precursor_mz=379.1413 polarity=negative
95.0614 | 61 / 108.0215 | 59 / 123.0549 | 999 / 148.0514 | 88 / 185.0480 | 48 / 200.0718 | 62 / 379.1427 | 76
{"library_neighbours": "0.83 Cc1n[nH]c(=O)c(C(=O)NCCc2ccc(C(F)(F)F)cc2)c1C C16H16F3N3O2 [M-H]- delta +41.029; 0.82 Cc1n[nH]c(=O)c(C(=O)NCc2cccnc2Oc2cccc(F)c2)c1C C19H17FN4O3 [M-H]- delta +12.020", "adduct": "[M-H]-", "formula": "C20H20N4O4", "fragments": "200.0718 C12H10NO2-; 148.0514 C7H6N3O-; 123.0549 C6H7N2O-", "name": "N-{[2-(3-methoxyphenoxy)pyridin-3-yl]methyl}-5,6-dimethyl-3-oxo-2,3-dihydropyridazine-4-carboxamide", "smiles": "COc1cccc(Oc2ncccc2CNC(=O)c2c(C)c(C)n[nH]c2=O)c1", "instrument": "Bruker timsTOF Pro 2", "collision_energy": "40 eV", "ccs": "191.7"}
